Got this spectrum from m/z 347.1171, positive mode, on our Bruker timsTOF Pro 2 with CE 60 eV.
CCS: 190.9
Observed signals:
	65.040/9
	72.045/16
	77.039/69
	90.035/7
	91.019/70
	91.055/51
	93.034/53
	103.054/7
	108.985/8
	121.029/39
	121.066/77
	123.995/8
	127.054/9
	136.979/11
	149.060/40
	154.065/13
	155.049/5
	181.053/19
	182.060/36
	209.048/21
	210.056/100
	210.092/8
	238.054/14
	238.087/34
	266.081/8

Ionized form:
[M+H]+
Which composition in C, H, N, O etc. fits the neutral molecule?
C18H19ClN2O3
Connectivity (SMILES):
CCOc1cccc(C(=O)Nc2cc(C(=O)N(C)C)ccc2Cl)c1
